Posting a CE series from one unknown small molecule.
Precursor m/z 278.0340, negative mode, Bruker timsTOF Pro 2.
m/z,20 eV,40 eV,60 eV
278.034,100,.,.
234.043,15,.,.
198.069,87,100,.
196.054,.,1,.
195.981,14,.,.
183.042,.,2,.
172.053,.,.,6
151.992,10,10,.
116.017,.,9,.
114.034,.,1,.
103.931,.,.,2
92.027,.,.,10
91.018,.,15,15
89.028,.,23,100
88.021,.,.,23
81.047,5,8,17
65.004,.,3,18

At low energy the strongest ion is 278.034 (C12H9ClN3O3-), but at high energy 89.028 (C6H3N-) outgrows it.
Give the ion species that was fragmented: [M-H]-. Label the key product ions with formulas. 234.043 C11H9ClN3O-; 198.069 C11H8N3O-; 195.981 C8H3ClNO3-; 91.018 C6H3O-; 89.028 C6H3N-; 88.021 C6H2N-; 81.047 C4H5N2-. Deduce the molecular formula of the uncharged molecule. C12H10ClN3O3. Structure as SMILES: Cn1nccc1C(=O)Nc1cc(Cl)cc(C(=O)O)c1.
